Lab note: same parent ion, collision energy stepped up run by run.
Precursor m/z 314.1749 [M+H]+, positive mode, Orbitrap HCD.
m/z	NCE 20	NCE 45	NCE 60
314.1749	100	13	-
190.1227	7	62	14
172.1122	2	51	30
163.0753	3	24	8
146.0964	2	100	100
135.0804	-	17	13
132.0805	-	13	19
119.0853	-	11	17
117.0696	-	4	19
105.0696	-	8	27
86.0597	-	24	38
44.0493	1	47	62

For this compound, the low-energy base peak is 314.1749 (C19H24NO3+) and the high-energy base peak is 146.0964 (C10H12N+).
- What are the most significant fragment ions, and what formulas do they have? 190.1227 C12H16NO+; 172.1122 C12H14N+; 163.0753 C10H11O2+; 146.0964 C10H12N+; 135.0804 C9H11O+; 132.0805 C9H10N+; 119.0853 C9H11+; 117.0696 C9H9+
- Formula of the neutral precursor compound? C19H23NO3
- Give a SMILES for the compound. COc1cccc(OCC(O)CN2CCc3ccccc3C2)c1
- Record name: 1-(3,4-dihydro-1H-isoquinolin-2-yl)-3-(3-methoxyphenoxy)propan-2-ol
